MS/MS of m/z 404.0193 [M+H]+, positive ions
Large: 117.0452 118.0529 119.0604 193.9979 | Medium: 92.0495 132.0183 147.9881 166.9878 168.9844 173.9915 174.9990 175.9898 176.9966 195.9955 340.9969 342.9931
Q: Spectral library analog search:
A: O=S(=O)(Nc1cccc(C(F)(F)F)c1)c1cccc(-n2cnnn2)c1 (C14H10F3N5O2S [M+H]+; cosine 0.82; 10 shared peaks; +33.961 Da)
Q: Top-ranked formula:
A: C14H9ClF3N5O2S
Q: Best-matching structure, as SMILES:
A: n1(-c2cccc(S(=O)(=O)Nc3ccc(Cl)c(C(F)(F)F)c3)c2)cnnn1
Q: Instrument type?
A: Bruker timsTOF Pro 2
Q: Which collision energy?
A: 40 eV
Q: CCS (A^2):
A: 180.0
